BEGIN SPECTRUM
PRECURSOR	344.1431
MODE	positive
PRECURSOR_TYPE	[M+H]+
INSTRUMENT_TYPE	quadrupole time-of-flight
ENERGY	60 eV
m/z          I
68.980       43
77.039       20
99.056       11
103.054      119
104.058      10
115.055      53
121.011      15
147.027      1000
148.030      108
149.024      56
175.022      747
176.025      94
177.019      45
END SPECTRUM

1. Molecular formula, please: C18H21N3O2S
2. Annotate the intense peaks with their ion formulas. 175.022 C10H7OS+; 147.027 C9H7S+
3. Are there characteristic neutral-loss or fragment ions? 77.039 = phenyl
4. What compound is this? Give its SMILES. N1(C2CCCN(C(=O)c3sc4ccccc4c3C)C2)CCNC1=O
